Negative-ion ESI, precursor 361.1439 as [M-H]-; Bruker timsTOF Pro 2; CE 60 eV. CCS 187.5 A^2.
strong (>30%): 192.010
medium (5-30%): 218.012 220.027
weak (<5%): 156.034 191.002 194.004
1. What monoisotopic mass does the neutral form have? 362.1510
2. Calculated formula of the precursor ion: C18H22ClN4O2-
3. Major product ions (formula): 220.027 C10H7ClN3O-; 218.012 C10H5ClN3O-; 191.002 C9H4ClN2O-
4. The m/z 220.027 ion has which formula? C10H7ClN3O-
5. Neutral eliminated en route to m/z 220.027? C8H15NO
6. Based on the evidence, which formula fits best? C18H23ClN4O2
7. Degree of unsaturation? 9
8. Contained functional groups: tertiary amine; benzene ring; piperidine; morpholine; pyrimidine; aryl chloride
9. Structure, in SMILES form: O1CCN(Cc2nc3ccc(Cl)cc3c(=O)[nH]2)C2CN(CC)CCC12
